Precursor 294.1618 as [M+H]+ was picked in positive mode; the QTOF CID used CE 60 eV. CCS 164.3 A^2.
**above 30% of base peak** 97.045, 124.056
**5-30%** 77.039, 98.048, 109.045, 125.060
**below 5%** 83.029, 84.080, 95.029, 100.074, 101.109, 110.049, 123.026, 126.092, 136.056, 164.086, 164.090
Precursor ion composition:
C15H21FN3O2+
Neutral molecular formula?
C15H20FN3O2
Annotated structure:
CC(=O)N1CCCN(C(C(N)=O)c2ccc(F)cc2)CC1
